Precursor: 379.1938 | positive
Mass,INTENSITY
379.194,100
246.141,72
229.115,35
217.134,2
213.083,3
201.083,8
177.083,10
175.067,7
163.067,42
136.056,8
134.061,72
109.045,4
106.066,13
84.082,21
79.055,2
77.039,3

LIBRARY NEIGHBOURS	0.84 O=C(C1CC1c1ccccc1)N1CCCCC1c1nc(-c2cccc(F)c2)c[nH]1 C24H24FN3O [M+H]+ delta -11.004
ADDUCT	[M+H]+
CANDIDATE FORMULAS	C22H23FN4O (+2.5 ppm), C15H31N4O3PS (+2.8 ppm), C19H27FN4OS (-6.4 ppm); 70 CHNOPSFCl formulas within 10 ppm
FORMULA	C22H23FN4O
PRECURSOR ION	C22H24FN4O+
SMILES	Cc1ccc(CC(=O)N2CCCCC2c2ncc(-c3cccc(F)c3)[nH]2)cn1
INSTRUMENT	Bruker timsTOF Pro 2
COLLISION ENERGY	20/40/60 eV combined
CCS	185.0
